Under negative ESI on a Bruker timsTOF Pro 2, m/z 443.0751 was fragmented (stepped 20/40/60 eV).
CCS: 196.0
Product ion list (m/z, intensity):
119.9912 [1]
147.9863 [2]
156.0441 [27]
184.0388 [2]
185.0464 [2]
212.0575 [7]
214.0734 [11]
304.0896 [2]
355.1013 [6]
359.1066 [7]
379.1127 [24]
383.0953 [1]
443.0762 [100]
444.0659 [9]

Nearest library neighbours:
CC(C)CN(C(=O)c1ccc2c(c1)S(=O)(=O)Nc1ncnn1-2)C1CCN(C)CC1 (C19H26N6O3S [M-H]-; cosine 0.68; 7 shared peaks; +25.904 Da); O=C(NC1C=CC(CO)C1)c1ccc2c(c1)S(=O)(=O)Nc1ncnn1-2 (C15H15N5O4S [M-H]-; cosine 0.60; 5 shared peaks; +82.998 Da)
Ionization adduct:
[M-H]-
Possible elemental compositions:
C16H15F3N6O4S (-0.9 ppm), C25H12N6OS (+6.9 ppm), C26H12N4O4 (-7.8 ppm), C21H18Cl2F4N2 (+9.1 ppm); 360 CHNOPSFCl formulas within 10 ppm
Determine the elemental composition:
C16H15F3N6O4S
What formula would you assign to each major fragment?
379.1127 C16H14F3N6O2-, 214.0734 C10H8N5O-, 212.0575 C10H6N5O-
Moieties:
amide, lactam, sulfonamide, benzene ring, trifluoromethyl
Inferred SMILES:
CN(C(=O)c1ccc2c(c1)S(=O)(=O)Nc1ncnn1-2)C1CCN(CC(F)(F)F)C1=O
